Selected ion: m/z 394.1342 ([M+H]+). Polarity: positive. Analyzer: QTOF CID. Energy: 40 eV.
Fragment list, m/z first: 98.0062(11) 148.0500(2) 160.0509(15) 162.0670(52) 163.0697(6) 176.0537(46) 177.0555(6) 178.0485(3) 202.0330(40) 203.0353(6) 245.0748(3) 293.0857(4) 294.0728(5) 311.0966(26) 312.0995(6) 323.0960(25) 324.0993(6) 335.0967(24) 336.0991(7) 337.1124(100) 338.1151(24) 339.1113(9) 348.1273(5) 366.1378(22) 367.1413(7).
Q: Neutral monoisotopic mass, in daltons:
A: 393.1259
Q: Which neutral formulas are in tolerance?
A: C20H19N5O2S (+2.5 ppm), C25H19N3S (-7.7 ppm), C11H26F2N5O2PS2 (+9.1 ppm), C15H30Cl2FNO3S (-9.7 ppm); 139 CHNOPSFCl formulas within 10 ppm
Q: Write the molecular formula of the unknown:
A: C20H19N5O2S
Q: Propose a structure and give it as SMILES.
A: O=C1CN(c2ccc(NC(=O)c3csc(Cc4ccccc4)n3)cn2)CCN1
Q: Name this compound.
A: 2-benzyl-N-[6-(3-oxopiperazin-1-yl)pyridin-3-yl]-1,3-thiazole-4-carboxamide
